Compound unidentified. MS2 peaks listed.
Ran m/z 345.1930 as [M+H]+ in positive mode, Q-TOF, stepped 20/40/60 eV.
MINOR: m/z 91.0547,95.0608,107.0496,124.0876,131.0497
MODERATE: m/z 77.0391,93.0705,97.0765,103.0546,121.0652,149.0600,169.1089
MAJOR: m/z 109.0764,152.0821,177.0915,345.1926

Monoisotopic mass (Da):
344.1848
Fragment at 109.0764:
C6H9N2+
Which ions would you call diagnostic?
91.0547 = benzyl/tropylium, 77.0391 = phenyl
Give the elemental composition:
C18H24N4O3
Detected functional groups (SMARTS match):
urea, benzene ring, pyrazole
Structural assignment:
CCOc1ccc2c(c1)C(NC(=O)NCc1cc(C)nn1C)CCO2
Name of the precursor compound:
3-[(1,3-dimethyl-1H-pyrazol-5-yl)methyl]-1-(6-ethoxy-3,4-dihydro-2H-1-benzopyran-4-yl)urea
